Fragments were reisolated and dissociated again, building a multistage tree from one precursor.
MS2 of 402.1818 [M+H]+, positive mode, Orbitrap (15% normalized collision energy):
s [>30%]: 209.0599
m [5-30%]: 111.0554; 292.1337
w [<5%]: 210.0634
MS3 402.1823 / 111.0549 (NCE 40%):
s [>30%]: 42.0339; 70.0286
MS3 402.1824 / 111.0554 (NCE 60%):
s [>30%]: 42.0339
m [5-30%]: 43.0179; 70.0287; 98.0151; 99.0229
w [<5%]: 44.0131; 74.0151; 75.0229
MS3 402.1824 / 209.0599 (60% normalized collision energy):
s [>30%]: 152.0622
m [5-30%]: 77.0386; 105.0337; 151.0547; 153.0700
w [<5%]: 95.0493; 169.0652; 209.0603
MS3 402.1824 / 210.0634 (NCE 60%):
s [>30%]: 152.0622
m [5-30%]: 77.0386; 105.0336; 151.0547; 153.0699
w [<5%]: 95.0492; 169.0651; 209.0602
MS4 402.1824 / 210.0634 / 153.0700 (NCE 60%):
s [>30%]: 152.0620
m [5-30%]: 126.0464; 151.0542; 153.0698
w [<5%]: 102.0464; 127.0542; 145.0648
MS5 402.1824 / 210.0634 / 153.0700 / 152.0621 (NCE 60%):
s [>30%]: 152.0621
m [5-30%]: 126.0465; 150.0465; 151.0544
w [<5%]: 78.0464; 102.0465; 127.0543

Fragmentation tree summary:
C24H24N3O3+, minus C19H17NO2 gives C5H7N2O+
C24H24N3O3+, minus C19H17NO2 gives C5H7N2O+
C24H24N3O3+, minus C10H15N3O gives C14H9O2+
formula: C24H23N3O3
smiles: Cc1nccc(OC2CCN(C(=O)c3ccccc3C(=O)c3ccccc3)CC2)n1
